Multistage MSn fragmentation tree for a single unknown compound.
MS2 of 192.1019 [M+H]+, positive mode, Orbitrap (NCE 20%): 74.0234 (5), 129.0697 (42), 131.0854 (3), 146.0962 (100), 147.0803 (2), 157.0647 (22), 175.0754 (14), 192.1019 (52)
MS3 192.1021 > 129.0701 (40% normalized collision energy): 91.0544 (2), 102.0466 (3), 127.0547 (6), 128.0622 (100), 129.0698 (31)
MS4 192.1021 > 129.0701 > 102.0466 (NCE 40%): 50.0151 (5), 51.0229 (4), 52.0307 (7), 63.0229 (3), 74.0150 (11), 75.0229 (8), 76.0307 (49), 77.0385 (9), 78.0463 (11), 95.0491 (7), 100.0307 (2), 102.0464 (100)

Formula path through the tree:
C11H14NO2+ -(CH5NO2)-> C10H9+ -(C2H3)-> C8H6+
FORMULA: C11H13NO2
SMILES: O=C(O)C1CCC(c2ccccc2)N1
